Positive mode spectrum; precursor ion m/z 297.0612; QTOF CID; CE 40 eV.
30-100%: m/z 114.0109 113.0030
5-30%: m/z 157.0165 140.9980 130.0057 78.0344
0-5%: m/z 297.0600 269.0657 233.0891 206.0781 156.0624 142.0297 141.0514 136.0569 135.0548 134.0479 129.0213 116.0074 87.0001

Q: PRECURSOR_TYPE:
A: [M+H]+
Q: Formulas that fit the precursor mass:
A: C10H13FO9 (-1.5 ppm), C16H15Cl2F (+1.5 ppm), C14H11ClF2N2O (+3.8 ppm), C13H11F2N2O2P (+4.4 ppm); 57 CHNOPSFCl formulas within 10 ppm
Q: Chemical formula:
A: C14H11ClF2N2O
Q: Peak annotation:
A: 157.0165 C6H6ClN2O+; 140.9980 C6H4ClNO+; 114.0109 C5H5ClN+
Q: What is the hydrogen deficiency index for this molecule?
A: 9
Q: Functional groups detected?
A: amide, benzene ring, pyridine, aryl fluoride, aryl chloride
Q: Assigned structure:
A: O=C(NCCc1c(F)cccc1F)c1ccncc1Cl
